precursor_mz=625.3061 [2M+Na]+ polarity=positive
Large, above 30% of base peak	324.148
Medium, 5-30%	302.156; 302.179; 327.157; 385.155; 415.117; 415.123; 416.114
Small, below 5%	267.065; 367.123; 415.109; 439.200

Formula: C17H20FN3O
Fragments: 324.148 C17H20FN3NaO+
Instrument: Bruker timsTOF Pro 2
Collision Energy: 20/40/60 eV combined
Ccs: 241.8
